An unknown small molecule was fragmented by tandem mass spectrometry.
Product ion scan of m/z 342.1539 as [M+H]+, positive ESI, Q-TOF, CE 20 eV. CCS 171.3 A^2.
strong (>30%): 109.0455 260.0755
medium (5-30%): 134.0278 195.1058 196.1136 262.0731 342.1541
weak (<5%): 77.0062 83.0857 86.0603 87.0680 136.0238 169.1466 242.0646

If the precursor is [M+H]+, then M = 342.1539 - 1.0073 = 341.1466 Da.
Of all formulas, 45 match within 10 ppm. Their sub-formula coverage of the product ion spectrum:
C15H18F3N5O +0.8 ppm, 96%
C17H24FNO3S +1.6 ppm, 96%
C18H17F2N5 +4.2 ppm, 96%
C11H25FN5O2PS +4.6 ppm, 95%
C10H21F2N7O2S +6.1 ppm, 96%
Spectrum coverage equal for C17H24FNO3S and C18H17F2N5. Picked C17H24FNO3S, +1.6 ppm, RDBE 6.
Product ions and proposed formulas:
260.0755 C11H15FNO3S+, loss of C6H10
169.1466 C10H19NO+, loss of C7H6FO2S
134.0278 C4H8NO2S+, loss of C13H17FO
109.0455 C7H6F+, loss of C10H19NO3S; fluorobenzyl
77.0062 C2H5OS+, loss of C15H20FNO2
Suggested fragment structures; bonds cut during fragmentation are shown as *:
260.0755 *N(C)C(=O)C(C)S(=O)(=O)Cc1cccc(F)c1
169.1466 *C(C)C(=O)N(C)C1CCCCC1
109.0455 *Cc1cccc(F)c1
In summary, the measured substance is CC(C(=O)N(C)C1CCCCC1)S(=O)(=O)Cc1cccc(F)c1, of composition C17H24FNO3S.
